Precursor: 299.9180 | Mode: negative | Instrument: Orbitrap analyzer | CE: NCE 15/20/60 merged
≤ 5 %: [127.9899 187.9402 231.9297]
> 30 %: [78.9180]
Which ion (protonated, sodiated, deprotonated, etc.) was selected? [M-H]-. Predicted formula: C9H5BrClN3O2. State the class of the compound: Pyridines and derivatives / Pyrazolylpyridines. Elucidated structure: O=C(O)c1cc(Br)nn1-c1ncccc1Cl.
